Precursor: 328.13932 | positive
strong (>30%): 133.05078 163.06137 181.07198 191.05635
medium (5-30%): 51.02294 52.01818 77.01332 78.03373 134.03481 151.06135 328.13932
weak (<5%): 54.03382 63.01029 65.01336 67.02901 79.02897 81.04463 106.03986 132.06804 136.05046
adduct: [M+H]+
neutral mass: 327.1331
formula: C16H17N5O3
fragments: 191.05635 C8H7N4O2+, 163.06137 C7H7N4O+, 151.06135 C6H7N4O+, 134.03481 C6H4N3O+, 133.05078 C6H5N4+
smiles: CCOc1ccccc1NC(=O)Cn1cnc2c(cnn2C)c1=O
instrument: Orbitrap ID-X, MSn scans merged into one pseudo-MS2
collision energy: merged NCE 20/30/40/60
